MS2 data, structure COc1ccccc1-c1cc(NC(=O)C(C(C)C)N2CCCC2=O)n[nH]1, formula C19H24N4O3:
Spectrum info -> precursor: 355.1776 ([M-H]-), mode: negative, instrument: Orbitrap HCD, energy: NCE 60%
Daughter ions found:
major [above 30% of base peak]: 173.0590,200.0462 | moderate [5-30%]: 188.0825,199.0383,214.0618 | minor [below 5%]: 41.9981,84.0452,144.0450
